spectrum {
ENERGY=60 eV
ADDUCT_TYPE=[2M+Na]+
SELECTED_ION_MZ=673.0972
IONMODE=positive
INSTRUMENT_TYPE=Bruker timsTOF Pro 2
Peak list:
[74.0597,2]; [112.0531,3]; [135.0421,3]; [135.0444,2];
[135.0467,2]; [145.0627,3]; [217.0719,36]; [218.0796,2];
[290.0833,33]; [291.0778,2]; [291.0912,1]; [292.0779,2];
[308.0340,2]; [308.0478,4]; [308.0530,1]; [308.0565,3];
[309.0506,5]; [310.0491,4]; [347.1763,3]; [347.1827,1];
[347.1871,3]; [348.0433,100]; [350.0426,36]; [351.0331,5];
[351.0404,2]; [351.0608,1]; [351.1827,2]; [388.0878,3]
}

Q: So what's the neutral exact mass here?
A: 325.0539
Q: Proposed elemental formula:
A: C15H16ClNO3S
Q: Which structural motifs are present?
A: amide, alcohol, benzene ring, thiophene, aryl chloride
Q: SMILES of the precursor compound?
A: CN(CCO)C(=O)c1ccc(OCc2ccc(Cl)s2)cc1
